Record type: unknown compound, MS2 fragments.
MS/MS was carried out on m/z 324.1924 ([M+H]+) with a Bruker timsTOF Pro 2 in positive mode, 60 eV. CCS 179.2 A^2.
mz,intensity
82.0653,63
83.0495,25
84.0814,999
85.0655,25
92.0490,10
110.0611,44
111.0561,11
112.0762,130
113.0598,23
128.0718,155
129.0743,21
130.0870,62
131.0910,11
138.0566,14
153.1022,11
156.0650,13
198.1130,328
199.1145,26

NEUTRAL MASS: 323.1845
PRECURSOR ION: C16H26N3O4+
FRAGMENTS: 198.1130 C10H16NO3+; 130.0870 C6H12NO2+; 128.0718 C6H10NO2+; 112.0762 C6H10NO+; 110.0611 C6H8NO+; 84.0814 C5H10N+; 82.0653 C5H8N+
FORMULA: C16H25N3O4
RDBE: 6
GROUPS: carboxylic acid; amide; pyrrolidine
SMILES: CC1(C(=O)O)CCN(C(=O)CCCc2nc(C(C)(C)C)no2)C1
